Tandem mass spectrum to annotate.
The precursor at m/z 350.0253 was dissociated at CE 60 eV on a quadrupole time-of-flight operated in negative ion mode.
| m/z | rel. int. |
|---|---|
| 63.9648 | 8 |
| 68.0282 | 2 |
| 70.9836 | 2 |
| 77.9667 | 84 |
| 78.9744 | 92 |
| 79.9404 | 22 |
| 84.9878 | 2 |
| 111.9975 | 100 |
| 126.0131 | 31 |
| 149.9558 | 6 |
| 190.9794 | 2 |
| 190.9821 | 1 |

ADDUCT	[M-H]-
NEUTRAL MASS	351.0323
PRECURSOR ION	C12H11F3N3O2S2-
FORMULA	C12H12F3N3O2S2
SMILES	FC(F)(F)c1ccc(CN(C)c2ncc(S(N)(=O)=O)s2)cc1
